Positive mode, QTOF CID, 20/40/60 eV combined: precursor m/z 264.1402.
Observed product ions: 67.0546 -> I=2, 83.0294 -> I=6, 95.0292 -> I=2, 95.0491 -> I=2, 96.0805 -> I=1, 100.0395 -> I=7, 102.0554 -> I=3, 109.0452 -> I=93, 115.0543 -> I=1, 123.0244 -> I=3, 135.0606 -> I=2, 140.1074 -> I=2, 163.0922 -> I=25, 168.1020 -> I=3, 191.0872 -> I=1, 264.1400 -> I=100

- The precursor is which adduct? [M+H]+
- Exact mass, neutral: 263.1322
- Parent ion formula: C15H19FNO2+
- What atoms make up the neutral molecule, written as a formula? C15H18FNO2
- Rings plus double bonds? 7
- Deduced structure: O=C(N1CC(O)C1)C1(c2ccc(F)cc2)CCCC1
